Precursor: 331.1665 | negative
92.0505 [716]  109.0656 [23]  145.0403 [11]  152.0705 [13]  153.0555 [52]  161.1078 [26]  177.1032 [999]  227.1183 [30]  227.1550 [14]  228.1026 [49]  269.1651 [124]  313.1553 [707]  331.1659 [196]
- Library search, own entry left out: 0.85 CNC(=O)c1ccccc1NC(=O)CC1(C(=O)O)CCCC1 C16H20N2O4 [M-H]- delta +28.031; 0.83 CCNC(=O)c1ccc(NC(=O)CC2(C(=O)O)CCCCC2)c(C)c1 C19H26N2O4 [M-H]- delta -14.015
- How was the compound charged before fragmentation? [M-H]-
- Monoisotopic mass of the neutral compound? 332.1736
- Elemental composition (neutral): C18H24N2O4
- Which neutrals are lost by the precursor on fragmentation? H2O (water) to 313.1553
- What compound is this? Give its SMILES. CCCNC(=O)c1ccccc1NC(=O)CC1(C(=O)O)CCCC1
- Library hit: 1-({[2-(propylcarbamoyl)phenyl]carbamoyl}methyl)cyclopentane-1-carboxylic acid
- Instrument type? Bruker timsTOF Pro 2
- Energy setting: stepped 20/40/60 eV
- Collision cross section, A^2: 180.2
